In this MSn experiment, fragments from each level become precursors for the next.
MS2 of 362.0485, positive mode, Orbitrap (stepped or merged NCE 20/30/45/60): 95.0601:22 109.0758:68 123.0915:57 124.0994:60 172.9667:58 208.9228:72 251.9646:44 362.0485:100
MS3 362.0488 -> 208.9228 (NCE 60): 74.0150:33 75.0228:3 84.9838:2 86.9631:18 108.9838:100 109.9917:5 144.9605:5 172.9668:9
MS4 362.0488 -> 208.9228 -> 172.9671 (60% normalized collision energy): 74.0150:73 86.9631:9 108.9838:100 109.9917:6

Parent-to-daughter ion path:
C14H18Cl2N3O2S+ -(C8H15N3)-> C6H3Cl2O2S+
ADDUCT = [M+H]+
FORMULA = C14H17Cl2N3O2S
NAME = 2,5-dichloro-N-[(1-ethyl-5-methyl-1H-pyrazol-4-yl)methyl]-N-methylbenzenesulfonamide
SMILES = CCn1ncc(CN(C)S(=O)(=O)c2cc(Cl)ccc2Cl)c1C
